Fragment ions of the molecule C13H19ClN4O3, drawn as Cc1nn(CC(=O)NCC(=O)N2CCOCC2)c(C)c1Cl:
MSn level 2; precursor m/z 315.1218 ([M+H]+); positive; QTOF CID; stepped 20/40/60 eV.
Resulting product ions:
S, >30%: 143.0380; 200.0594; 315.1221
M, 5-30%: 88.0769; 145.0978; 171.0326; 228.0541
W, <5%: 116.0269
Collision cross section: 171.6
